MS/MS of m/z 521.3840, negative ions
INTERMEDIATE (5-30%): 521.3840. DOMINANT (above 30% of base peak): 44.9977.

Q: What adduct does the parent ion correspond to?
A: [M+HCOO]-
Q: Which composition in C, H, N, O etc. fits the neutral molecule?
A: C30H52O4
Q: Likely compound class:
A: Prenol lipids / Triterpenoids
Q: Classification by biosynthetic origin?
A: Terpenoids > Triterpenoids
Q: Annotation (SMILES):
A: CC(C)=CCCC(C)(O)C1CCC2(C)C1C(O)CC1C3(C)CCC(O)C(C)(C)C3C(O)CC12C
Q: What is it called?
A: Protopanaxatriol
Q: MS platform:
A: Orbitrap ID-X
Q: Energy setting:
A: stepped or merged NCE 15/20/60
